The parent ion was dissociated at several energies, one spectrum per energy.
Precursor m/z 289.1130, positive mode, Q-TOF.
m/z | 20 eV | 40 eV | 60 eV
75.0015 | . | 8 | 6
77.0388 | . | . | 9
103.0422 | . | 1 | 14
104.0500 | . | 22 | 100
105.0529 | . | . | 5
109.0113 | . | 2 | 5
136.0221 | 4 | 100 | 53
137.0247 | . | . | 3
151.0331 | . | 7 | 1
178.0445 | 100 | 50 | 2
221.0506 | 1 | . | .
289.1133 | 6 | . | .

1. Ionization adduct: [M+H]+
2. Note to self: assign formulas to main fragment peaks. 178.0445 C8H8N3S+
3. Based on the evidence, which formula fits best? C14H16N4OS
4. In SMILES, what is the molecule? CC(NC(=O)Nc1nc(-c2ccccc2)ns1)C1CC1
